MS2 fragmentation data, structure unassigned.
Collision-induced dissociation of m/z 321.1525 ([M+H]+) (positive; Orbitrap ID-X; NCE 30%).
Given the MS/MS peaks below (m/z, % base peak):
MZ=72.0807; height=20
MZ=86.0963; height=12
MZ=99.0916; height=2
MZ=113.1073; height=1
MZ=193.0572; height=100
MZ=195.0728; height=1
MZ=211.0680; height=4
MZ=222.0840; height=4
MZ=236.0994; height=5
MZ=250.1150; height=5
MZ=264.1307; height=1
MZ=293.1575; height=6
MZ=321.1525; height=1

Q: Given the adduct [M+H]+, what is the neutral mass? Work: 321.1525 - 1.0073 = 320.1452 Da.
16 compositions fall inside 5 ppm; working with C16H18F2N4O (+1.1 ppm; RDBE 9).
Observed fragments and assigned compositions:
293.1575 C15H19F2N4+, loss of carbon monoxide (CO)
250.1150 C13H14F2N3+, loss of C3H5NO
236.0994 C12H12F2N3+, loss of C4H7NO
222.0840 C11H10F2N3+, loss of C5H9NO
193.0572 C10H7F2N2+, loss of C6H12N2O
86.0963 C5H12N+, loss of C11H7F2N3O
72.0807 C4H10N+, loss of C12H9F2N3O
Fragment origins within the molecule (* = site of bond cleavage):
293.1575 *CN(Cc1ccn(-c2c(F)cccc2F)n1)CC(C)N(*)C
250.1150 *C(C)CN(*)Cc1ccn(-c2c(F)cccc2F)n1
236.0994 *CN(C*)Cc1ccn(-c2c(F)cccc2F)n1
193.0572 *Cc1ccn(-c2c(F)cccc2F)n1
The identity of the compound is CC1CN(Cc2ccn(-c3c(F)cccc3F)n2)CC(=O)N1C, formula C16H18F2N4O.
